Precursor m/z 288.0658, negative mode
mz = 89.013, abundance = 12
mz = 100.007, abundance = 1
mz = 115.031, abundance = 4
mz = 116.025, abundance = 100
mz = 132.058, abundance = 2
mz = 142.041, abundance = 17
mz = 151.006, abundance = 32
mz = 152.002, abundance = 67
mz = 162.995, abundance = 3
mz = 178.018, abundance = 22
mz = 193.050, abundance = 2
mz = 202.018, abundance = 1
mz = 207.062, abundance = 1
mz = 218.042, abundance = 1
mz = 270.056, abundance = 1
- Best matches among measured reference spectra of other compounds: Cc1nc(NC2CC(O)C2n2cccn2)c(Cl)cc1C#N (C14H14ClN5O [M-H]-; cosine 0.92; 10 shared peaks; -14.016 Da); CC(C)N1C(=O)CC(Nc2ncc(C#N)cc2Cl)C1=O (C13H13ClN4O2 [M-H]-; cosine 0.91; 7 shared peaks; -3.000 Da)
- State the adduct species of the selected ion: [M-H]-
- Monoisotopic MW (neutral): 289.0730
- MolecularFormula: C13H12ClN5O
- Fragment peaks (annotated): 152.002 C6H3ClN3-, 151.006 C7H4ClN2-, 116.025 C6H2N3-
- Which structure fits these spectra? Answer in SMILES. N#Cc1cnc(NC2CC(O)C2n2cccn2)c(Cl)c1
- Instrument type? Bruker timsTOF Pro 2
- Energy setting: 40 eV
- CCS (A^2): 173.4
